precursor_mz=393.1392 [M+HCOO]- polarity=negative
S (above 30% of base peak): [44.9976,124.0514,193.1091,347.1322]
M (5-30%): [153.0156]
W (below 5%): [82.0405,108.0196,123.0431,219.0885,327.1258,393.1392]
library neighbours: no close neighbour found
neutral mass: 348.1398
formula: C17H18F2N4O2
precursor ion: C18H19F2N4O4-
fragments: 193.1091 C9H13N4O-; 153.0156 C8H3F2O-; 124.0514 C5H6N3O-
smiles: C1(n2cc(NC(C)=O)cn2)CCN(C(=O)Cc2ccc(F)cc2F)C1
instrument: Orbitrap ID-X, MSn scans merged into one pseudo-MS2
collision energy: stepped or merged NCE 15/20/40/60
